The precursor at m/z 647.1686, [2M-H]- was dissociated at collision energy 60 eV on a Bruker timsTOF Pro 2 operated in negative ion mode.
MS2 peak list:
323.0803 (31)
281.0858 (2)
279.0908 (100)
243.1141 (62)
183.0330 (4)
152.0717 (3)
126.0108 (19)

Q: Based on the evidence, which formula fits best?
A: C15H17ClN2O4
Q: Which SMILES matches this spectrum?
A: O=C(CN1CCCCCC1=O)Nc1cc(Cl)cc(C(=O)O)c1
